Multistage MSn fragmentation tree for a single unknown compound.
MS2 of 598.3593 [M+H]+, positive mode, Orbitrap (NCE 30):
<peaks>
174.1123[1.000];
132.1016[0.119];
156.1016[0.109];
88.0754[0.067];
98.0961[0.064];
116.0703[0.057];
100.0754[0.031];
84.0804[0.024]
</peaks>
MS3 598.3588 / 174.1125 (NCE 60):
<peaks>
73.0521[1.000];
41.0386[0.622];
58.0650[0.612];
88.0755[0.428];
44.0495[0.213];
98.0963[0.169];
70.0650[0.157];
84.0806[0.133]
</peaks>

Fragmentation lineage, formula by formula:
C31H52NO10+, minus C23H36O7 gives C8H16NO3+
Composition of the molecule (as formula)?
C31H51NO10
Name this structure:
Mycaminosyltylonolide
Top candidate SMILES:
CCC1OC(=O)CC(O)C(C)C(OC2OC(C)C(O)C(N(C)C)C2O)C(CC=O)CC(C)C(=O)C=CC(C)=CC1CO
